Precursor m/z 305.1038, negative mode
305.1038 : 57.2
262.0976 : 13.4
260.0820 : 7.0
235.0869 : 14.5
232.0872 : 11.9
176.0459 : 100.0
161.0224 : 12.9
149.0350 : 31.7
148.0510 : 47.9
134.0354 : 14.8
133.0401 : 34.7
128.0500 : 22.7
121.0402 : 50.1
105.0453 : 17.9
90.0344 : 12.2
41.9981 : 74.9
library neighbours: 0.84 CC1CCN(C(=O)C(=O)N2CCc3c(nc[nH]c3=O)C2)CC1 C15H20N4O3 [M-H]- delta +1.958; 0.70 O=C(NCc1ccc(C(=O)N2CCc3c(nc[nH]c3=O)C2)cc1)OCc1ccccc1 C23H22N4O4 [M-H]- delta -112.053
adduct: [M-H]-
formula: C17H14N4O2
fragments: 176.0459 C8H6N3O2-, 121.0402 C6H5N2O-, 41.9981 CNO-
smiles: O=C(c1cncc2ccccc12)N1CCc2c(nc[nH]c2=O)C1
instrument: Orbitrap ID-X
collision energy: 45% (normalized)
